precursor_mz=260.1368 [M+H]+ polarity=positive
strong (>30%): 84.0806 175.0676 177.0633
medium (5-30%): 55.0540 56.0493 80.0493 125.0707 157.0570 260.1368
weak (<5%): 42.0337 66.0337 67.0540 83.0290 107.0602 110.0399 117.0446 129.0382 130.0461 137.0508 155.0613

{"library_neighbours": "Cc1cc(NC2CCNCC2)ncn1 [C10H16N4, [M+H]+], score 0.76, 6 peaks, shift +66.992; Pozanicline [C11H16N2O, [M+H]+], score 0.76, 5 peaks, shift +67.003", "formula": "C12H16F3N3", "fragments": "177.0633 C7H8F3N2+, 157.0570 C7H7F2N2+, 130.0461 C6H6F2N+, 84.0806 C5H10N+, 80.0493 C5H6N+, 56.0493 C3H6N+, 55.0540 C4H7+, 42.0337 C2H4N+", "diagnostic_ions": "84.0806 = tetrahydropyridinium (piperidine type)", "groups": "secondary amine, pyridine, piperidine, trifluoromethyl", "smiles": "CN(c1ccnc(C(F)(F)F)c1)C1CCNCC1", "instrument": "Orbitrap ID-X, MSn scans merged into one pseudo-MS2", "collision_energy": "stepped or merged NCE 15/20/30/40/60"}
